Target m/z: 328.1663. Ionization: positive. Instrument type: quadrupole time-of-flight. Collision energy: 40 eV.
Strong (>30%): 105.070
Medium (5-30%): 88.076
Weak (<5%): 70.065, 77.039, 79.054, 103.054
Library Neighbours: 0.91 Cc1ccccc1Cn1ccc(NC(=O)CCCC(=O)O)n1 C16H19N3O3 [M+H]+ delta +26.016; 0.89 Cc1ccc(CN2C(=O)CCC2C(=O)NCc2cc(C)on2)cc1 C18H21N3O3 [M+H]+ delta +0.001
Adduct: [M+H]+
Candidate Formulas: C12H27Cl2N5O (-0.7 ppm), C18H21N3O3 (+2.2 ppm), C15H22F5NO (-9.6 ppm); 36 CHNOPSFCl formulas within 10 ppm
Formula: C18H21N3O3
Fragments: 105.070 C8H9+, 88.076 C4H10NO+, 79.054 C6H7+
Diagnostic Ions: 77.039 = phenyl
Groups: alcohol, urea, benzene ring, pyridine, pyrrolidine
Smiles: Cc1ccc(Cn2cccc(NC(=O)N3CCC(O)C3)c2=O)cc1
Name: (3S)-3-hydroxy-N-{1-[(4-methylphenyl)methyl]-2-oxo-1,2-dihydropyridin-3-yl}pyrrolidine-1-carboxamide
